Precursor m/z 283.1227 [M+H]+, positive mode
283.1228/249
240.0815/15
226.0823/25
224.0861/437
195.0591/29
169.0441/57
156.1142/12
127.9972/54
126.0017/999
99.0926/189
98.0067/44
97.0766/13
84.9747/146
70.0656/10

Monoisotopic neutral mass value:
282.1150
Which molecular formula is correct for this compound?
C12H18N4O2S
Which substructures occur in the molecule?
amide, tertiary amine, piperazine
What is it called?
N-methyl-2-[4-(3-methyl-1,2-thiazole-4-carbonyl)piperazin-1-yl]acetamide
Best-matching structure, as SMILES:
C(=O)(c1csnc1C)N1CCN(CC(=O)NC)CC1
MS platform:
Bruker timsTOF Pro 2
Energy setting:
stepped 20/40/60 eV
Collision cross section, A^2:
169.6
